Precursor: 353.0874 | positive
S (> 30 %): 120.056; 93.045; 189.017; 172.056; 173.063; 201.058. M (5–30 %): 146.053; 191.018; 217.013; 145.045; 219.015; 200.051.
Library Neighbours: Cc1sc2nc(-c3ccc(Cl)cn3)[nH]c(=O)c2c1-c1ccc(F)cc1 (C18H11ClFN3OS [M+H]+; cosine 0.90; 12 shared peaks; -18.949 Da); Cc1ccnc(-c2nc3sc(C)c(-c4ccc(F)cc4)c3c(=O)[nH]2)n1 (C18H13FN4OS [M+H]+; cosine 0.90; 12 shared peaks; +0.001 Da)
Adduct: [M+H]+
Neutral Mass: 352.0794
Candidate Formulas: C18H13FN4OS (+2.0 ppm), C14H19Cl2F5 (+4.9 ppm), C20H16O4S (+9.1 ppm); 126 CHNOPSFCl formulas within 10 ppm
Formula: C18H13FN4OS
Smiles: c12nc(Cc3ccncn3)[nH]c(=O)c1c(-c1ccc(F)cc1)c(C)s2
Instrument: Bruker timsTOF Pro 2
Collision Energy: 60 eV
Ccs: 179.6
